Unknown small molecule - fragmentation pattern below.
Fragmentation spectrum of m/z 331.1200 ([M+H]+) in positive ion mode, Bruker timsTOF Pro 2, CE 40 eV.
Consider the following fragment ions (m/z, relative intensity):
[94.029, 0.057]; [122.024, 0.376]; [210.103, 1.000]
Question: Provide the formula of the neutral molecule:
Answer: C19H14N4O2
Question: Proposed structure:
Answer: O=C(Nc1nc2ccccc2n1-c1ccccc1)c1ccc(O)nc1
Question: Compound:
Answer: 6-hydroxy-N-(1-phenyl-1H-1,3-benzodiazol-2-yl)pyridine-3-carboxamide
